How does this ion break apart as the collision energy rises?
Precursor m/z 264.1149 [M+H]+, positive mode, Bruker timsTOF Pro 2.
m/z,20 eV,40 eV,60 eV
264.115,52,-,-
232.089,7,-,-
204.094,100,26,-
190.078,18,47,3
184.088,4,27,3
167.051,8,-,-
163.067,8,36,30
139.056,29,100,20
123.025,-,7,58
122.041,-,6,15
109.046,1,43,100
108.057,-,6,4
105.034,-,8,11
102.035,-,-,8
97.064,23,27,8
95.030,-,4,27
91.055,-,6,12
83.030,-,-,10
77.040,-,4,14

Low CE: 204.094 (C11H11FN3+) most intense. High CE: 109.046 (C7H6F+) most intense.
Top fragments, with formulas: 204.094 C11H11FN3+, 190.078 C10H9FN3+, 139.056 C8H8FO+, 123.025 C7H4FO+, 122.041 C7H5FN+, 109.046 C7H6F+, 95.030 C6H4F+
Deduce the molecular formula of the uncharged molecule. C13H14FN3O2
Canonical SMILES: COC(=O)C(Nc1cnn(C)c1)c1ccccc1F
